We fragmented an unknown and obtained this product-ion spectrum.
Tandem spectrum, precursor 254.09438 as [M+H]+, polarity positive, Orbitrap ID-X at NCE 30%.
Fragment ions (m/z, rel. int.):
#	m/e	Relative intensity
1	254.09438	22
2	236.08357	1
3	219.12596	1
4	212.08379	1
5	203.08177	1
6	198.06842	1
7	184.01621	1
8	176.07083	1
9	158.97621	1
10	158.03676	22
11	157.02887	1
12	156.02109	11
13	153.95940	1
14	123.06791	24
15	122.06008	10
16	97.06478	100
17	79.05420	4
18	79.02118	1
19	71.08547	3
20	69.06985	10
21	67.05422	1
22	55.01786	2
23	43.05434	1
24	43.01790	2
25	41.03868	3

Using [M+H]+, the arithmetic 254.09438 - 1.0073 gives 253.0871 Da for M.
Mass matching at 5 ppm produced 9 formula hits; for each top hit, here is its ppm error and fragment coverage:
C13H16ClNO2 +0.6 ppm, 98%
C8H13F2N3O4 -1.2 ppm, 93%
C12H16NO3P +1.3 ppm, 98%
C9H17FNO4P -3.2 ppm, 86%
C11H12FN3O3 +3.3 ppm, 98%
Both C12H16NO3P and C13H16ClNO2 rationalize the MS/MS pattern to the same extent, and the correct formula is C13H16ClNO2 (+0.6 ppm, RDBE 6).
Proposed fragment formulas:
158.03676 C7H9ClNO+, loss of C6H8O
156.02109 C7H7ClNO+, loss of C6H10O
123.06791 C7H9NO+, loss of C6H8ClO
97.06478 C6H9O+, loss of C7H8ClNO
69.06985 C5H9+, loss of C8H8ClNO2
Final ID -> COc1ccc(NC(=O)C2CC2(C)C)cc1Cl | C13H16ClNO2
